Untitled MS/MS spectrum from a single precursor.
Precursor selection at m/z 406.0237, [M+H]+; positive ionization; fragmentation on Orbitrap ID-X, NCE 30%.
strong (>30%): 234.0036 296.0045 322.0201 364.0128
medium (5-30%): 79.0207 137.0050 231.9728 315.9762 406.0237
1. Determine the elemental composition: C18H15NO4S3
2. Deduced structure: COc1ccc(S(=O)(=O)c2csc3c2NC(=O)CC3c2ccsc2)cc1
